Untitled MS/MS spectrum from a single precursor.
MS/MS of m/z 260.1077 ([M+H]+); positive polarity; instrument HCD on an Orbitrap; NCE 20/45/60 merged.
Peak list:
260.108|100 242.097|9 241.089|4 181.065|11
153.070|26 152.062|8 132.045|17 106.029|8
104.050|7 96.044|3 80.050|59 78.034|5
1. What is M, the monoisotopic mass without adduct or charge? 259.0997
2. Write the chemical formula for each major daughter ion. 242.097 C18H12N+; 181.065 C13H9O+; 153.070 C12H9+; 132.045 C8H6NO+; 80.050 C5H6N+
3. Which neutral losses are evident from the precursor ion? H2O (water) to 242.097
4. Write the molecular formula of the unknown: C18H13NO
5. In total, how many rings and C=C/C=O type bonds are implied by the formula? 13
6. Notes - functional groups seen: ketone; benzene ring; pyridine
7. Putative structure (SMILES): O=C(C=Cc1ccc2ccccc2c1)c1cccnc1
